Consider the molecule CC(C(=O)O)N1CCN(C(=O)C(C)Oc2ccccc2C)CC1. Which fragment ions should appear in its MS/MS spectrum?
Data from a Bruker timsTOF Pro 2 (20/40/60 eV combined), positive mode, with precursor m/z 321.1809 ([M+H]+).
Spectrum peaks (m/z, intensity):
91.055:38 107.086:6 112.101:8 113.108:23 115.061:7 135.081:38 159.114:19 185.129:23 213.124:5 275.176:8 321.181:100
